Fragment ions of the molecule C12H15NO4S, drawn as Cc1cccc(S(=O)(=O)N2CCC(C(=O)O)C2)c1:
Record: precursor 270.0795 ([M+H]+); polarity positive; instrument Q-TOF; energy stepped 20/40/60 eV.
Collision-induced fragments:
91.0549 <100>  224.0747 <64>  155.0169 <39>
252.0693 <35>  172.1128 <3>  270.0802 <3>
